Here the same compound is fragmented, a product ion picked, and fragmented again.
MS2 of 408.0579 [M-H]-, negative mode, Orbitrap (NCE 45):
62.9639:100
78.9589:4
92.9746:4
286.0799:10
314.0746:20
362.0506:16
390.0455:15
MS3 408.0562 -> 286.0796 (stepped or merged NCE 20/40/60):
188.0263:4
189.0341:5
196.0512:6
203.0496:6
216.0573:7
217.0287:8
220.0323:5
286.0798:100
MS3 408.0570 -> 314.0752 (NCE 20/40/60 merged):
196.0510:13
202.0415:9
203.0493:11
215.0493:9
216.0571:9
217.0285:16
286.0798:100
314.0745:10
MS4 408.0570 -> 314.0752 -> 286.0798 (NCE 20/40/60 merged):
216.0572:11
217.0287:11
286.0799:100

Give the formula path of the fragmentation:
C14H14F3N3O6P- -(C2H3O4P)-> C12H11F3N3O2-
C14H14F3N3O6P- -(CH3O3P)-> C13H11F3N3O3- -(CO)-> C12H11F3N3O2-
Elemental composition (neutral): C14H15F3N3O6P
Compound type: Diazanaphthalenes / Benzodiazines
Compound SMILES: C1CN(c2cc3c(cc2C(F)(F)F)[nH]c(=O)c(=O)n3CP(=O)(O)O)CCO1
Q: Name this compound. Fanapanel
